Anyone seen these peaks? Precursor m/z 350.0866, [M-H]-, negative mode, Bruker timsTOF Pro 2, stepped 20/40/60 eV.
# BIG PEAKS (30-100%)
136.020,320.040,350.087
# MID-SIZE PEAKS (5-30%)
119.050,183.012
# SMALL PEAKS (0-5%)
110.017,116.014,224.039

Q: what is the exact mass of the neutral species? 351.0941. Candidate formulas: C17H18FNO4S (-0.5 ppm), C10H15F6N5S (-3.9 ppm), C15H24Cl2NO2P (+4.9 ppm), C15H17F4NO2S (+6.4 ppm); 94 CHNOPSFCl formulas within 10 ppm. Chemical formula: C17H18FNO4S. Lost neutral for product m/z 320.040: C2H6. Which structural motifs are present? methoxy; sulfonamide; benzene ring; aryl fluoride. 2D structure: c1c(C(C)NS(=O)(=O)c2ccc3c(c2)CCO3)ccc(OC)c1F.
